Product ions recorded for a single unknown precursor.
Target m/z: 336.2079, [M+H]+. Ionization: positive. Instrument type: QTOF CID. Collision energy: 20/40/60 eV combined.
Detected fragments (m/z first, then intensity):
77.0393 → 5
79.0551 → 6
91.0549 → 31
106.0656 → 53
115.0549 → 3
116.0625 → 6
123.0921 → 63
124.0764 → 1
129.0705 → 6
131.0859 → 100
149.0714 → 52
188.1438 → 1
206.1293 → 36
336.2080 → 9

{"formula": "C21H25N3O", "smiles": "Cc1cccc(CNC(=O)N(C2CC2)C2CCCc3ccccc32)n1"}
